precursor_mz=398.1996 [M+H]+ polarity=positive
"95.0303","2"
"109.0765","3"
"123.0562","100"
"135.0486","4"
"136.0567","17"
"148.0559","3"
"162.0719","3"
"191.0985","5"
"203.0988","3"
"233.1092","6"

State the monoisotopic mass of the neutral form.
397.1914
Candidate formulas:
C12H26F2N9O2P (+2.0 ppm), C21H24FN5O2 (+2.3 ppm), C16H25ClFN9 (+4.5 ppm), C24H31NS2 (+6.4 ppm); 67 CHNOPSFCl formulas within 10 ppm
What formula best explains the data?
C21H24FN5O2
Identify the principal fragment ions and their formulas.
233.1092 C13H14FN2O+, 203.0988 C12H12FN2+, 191.0985 C11H12FN2+
Which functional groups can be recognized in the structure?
amide; benzene ring; morpholine; pyrazole; aryl fluoride
Give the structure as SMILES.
Cc1cc(C(=O)N2CCOCC2c2c(C)nn(-c3ccccc3F)c2C)n(C)n1
Instrument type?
Bruker timsTOF Pro 2
Which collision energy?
60 eV
CCS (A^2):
199.0
